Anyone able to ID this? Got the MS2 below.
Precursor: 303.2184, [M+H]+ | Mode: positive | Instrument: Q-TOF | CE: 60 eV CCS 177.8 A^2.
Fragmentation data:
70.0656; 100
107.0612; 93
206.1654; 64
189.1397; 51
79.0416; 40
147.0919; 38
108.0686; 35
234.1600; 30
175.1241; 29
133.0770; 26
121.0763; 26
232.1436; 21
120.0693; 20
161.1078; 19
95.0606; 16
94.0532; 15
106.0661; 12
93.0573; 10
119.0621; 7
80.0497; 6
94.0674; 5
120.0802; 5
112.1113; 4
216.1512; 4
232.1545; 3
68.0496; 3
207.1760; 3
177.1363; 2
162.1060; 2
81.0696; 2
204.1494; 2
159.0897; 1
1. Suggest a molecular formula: C17H26N4O
2. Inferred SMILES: O=C(NCCC1CCN(c2ccncc2)CC1)C1CCCN1
